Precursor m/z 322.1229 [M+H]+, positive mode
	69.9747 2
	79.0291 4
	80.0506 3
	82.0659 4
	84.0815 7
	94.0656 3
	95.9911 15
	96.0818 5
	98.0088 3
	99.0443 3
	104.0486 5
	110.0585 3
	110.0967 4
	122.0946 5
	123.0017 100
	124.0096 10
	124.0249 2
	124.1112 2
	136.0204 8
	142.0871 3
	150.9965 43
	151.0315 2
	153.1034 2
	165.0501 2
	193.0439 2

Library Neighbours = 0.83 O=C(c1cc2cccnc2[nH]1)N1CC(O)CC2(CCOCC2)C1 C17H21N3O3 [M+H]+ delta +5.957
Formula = C15H19N3O3S
Diagnostic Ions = 84.0815 = tetrahydropyridinium (piperidine type)
Groups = carboxylic acid, tertiary amine, piperidine, thiophene
Smiles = O=C(O)C1CCCN(CCCc2nc(-c3cccs3)no2)C1
Instrument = Bruker timsTOF Pro 2
Collision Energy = 60 eV
